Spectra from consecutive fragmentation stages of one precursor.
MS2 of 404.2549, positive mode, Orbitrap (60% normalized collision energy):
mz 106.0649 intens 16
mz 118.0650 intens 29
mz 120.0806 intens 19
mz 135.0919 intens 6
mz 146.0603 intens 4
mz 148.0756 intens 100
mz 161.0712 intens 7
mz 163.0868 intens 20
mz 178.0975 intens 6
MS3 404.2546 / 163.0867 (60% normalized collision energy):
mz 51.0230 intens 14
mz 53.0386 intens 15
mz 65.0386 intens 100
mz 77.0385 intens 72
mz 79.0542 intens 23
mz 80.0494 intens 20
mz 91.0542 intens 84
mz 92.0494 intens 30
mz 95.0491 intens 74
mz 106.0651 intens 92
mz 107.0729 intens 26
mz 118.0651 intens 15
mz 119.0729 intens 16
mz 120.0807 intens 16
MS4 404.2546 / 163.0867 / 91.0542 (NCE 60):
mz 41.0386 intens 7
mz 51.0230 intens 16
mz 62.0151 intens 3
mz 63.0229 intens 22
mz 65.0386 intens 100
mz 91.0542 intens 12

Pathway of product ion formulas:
C22H34N3O4+, minus C13H23NO3 gives C9H11N2O+, minus C2H4N2O gives C7H7+
1. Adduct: [M+H]+
2. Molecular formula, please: C22H33N3O4
3. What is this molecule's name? HDAC-IN-3
4. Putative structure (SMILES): C1CCCC1OC(=O)C(NCc1ccc(CCC(=O)NO)nc1)C1CCCCC1
